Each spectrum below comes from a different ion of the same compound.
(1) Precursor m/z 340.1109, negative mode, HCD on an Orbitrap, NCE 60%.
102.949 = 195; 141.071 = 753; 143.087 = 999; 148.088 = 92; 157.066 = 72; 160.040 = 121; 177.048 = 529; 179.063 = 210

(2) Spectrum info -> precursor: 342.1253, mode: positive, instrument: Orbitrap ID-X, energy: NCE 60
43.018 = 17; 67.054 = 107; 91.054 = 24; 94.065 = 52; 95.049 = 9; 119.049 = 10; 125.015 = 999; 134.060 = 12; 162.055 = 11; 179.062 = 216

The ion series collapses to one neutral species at 341.1182 from 340.1109 as [M-H]-, 341.1180 from 342.1253 as [M+H]+.
FORMULA: C20H20ClNO2
FRAGMENTS: from the [M+H]+ precursor, 179.062 C11H12Cl+, 125.015 C7H6Cl+, 94.065 C6H8N+, 67.054 C5H7+
SMILES: c1(C(C)=O)cccc(NC(=O)C2(c3ccc(Cl)cc3)CCCC2)c1
NAME: N-(3-acetylphenyl)-1-(4-chlorophenyl)cyclopentanecarboxamide
